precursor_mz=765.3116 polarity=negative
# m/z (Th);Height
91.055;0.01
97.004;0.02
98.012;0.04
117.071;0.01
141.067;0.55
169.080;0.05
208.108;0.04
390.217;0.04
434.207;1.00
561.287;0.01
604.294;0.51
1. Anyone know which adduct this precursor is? [M+HCOO]-
2. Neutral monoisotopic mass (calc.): 720.3128
3. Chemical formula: C37H48N6O5S2
4. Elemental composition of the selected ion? C38H49N6O7S2-
5. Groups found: amide, alcohol, urea, carbamate, benzene ring, thiazole
6. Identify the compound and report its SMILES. CC(C)c1nc(CN(C)C(=O)NC(C(=O)NC(Cc2ccccc2)CC(O)C(Cc2ccccc2)NC(=O)OCc2cncs2)C(C)C)cs1
7. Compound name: ritonavir
8. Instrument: Orbitrap ID-X
9. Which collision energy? stepped or merged NCE 15/20/60
